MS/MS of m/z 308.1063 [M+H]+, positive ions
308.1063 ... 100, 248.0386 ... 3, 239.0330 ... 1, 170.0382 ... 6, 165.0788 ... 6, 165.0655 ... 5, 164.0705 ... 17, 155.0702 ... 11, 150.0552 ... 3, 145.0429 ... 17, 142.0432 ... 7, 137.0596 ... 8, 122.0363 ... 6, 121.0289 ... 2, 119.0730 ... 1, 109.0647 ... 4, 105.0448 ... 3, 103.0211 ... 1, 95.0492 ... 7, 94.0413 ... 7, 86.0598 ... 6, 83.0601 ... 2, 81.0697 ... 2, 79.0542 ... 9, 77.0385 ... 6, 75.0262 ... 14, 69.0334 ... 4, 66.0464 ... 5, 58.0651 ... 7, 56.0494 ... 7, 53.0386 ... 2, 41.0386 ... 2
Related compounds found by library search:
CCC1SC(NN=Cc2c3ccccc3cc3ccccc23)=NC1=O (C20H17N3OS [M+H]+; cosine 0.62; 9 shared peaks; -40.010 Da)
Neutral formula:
C14H17N3O3S
Top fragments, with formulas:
164.0705 C9H10NO2+; 145.0429 C5H9N2OS+; 75.0262 C3H7S+
Please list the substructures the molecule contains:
methoxy, thioether, benzene ring
Elucidated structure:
COc1ccc(C=NNC2=NC(=O)C(C)(C)S2)cc1OC
Which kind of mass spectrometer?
Orbitrap ID-X
Energy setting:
stepped or merged NCE 20/45/60
